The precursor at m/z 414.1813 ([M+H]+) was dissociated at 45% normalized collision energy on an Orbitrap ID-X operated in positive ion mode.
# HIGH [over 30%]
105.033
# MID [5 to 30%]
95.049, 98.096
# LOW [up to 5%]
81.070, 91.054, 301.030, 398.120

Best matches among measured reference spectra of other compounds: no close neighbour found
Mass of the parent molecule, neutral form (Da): 413.1739
Formulas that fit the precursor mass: C25H23N3O3 (+0.2 ppm), C22H27ClF3NO (+1.7 ppm), C11H25F5N7O2P (+3.1 ppm), C12H28ClN9O3S (+3.8 ppm), C16H30Cl2FN5O2 (-4.9 ppm); 61 CHNOPSFCl formulas within 5 ppm
Give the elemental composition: C25H23N3O3
What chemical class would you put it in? Benzimidazoles
Can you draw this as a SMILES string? c1ccc(C(=O)Nc2nc3cc(C(=O)OC)ccc3n2CCCc2ccccc2)cc1
